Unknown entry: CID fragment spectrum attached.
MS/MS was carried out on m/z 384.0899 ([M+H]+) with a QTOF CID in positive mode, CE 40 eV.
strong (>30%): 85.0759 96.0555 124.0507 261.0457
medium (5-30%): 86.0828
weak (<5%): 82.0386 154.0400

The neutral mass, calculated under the [M+H]+ assumption, is 384.0899 - 1.0073 = 383.0826 Da.
Mass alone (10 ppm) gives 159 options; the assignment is C15H18ClN5O3S, error +1.9 ppm, RDBE 9.
Candidate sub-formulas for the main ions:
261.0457 C10H14ClN2O2S+, loss of C5H5N3O
124.0507 C5H6N3O+, loss of C10H13ClN2O2S
96.0555 C4H6N3+, loss of C11H13ClN2O3S
86.0828 C4H10N2+, loss of C11H9ClN3O3S
85.0759 C4H9N2+, loss of C11H10ClN3O3S
Substructures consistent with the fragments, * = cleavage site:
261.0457 *N1CCN(S(=O)(=O)c2ccccc2Cl)CC1
124.0507 *C(=O)CCc1nnc[nH]1
96.0555 *CCc1nnc[nH]1
86.0828 *N1CCN(*)CC1
Verdict: 1-[4-(2-chlorobenzenesulfonyl)piperazin-1-yl]-3-(4H-1,2,4-triazol-3-yl)propan-1-one, formula C15H18ClN5O3S, SMILES O=C(CCc1nnc[nH]1)N1CCN(S(=O)(=O)c2ccccc2Cl)CC1.
